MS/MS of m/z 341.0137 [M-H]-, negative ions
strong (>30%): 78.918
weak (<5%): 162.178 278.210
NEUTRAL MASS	342.0215
FORMULA	C13H15BrN2O4
GROUPS	carboxylic acid, amide, pyridine, aryl bromide
SMILES	O=C(NCC1(C(=O)O)CCOCC1)c1ccc(Br)cn1
INSTRUMENT	Bruker timsTOF Pro 2
COLLISION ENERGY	60 eV
CCS	184.9
